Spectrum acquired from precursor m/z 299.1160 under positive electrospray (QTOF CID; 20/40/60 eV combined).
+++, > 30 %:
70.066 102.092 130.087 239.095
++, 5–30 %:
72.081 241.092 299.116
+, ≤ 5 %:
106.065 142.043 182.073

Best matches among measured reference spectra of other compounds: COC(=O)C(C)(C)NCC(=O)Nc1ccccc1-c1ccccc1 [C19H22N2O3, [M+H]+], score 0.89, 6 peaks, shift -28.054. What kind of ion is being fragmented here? [M+H]+. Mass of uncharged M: 298.1084. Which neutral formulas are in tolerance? C14H19ClN2O3 (+1.0 ppm), C10H20FN2O5P (-2.2 ppm), C12H15FN4O4 (+3.3 ppm); 37 CHNOPSFCl formulas within 10 ppm. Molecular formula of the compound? C14H19ClN2O3. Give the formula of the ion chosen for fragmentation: C14H20ClN2O3+. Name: methyl 2-({[(2-chloro-4-methylphenyl)carbamoyl]methyl}amino)butanoate. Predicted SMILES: CCC(NCC(=O)Nc1ccc(C)cc1Cl)C(=O)OC.
